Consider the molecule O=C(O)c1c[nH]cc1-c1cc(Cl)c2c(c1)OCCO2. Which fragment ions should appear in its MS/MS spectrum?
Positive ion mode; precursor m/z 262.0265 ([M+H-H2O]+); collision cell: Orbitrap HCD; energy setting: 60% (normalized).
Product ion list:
143.036 999
171.031 363 C10H5NO2+
115.041 136
150.010 68
178.005 56 C9H5ClNO+
206.000 49 C10H5ClNO2+
189.042 46 C10H7NO3+
122.999 35 C7H4Cl+
142.029 32
227.058 29 C13H9NO3+
162.010 27 C9H5ClN+
212.034 25 C12H6NO3+
